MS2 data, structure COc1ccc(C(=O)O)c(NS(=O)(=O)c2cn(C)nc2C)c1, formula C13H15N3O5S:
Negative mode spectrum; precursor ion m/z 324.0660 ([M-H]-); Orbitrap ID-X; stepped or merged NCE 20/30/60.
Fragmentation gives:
strong (>30%): 280.076 [C12H14N3O3S-] 324.066 [C13H14N3O5S-]
medium (5-30%): 200.083 201.090 265.052
weak (<5%): 95.061 [C5H7N2-] 145.041 156.033 159.023 [C5H7N2O2S-] 159.056 174.080
